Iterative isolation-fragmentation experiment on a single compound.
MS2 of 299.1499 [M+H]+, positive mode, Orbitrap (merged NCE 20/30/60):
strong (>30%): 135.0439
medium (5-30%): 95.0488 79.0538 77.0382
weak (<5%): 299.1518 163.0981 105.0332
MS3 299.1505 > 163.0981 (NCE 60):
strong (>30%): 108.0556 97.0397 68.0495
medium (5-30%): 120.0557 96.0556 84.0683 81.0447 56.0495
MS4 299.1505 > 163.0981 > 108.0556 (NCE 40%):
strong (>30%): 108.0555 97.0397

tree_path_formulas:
C16H19N4O2+ -(C8H8O2)-> C8H11N4+ -(C3H5N)-> C5H6N3+
- Chemical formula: C16H18N4O2
- To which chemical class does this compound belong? Diazinanes / Piperazines
- What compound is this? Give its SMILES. c1cnc(N2CCN(Cc3ccc4c(c3)OCO4)CC2)nc1
- Which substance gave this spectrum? piribedil
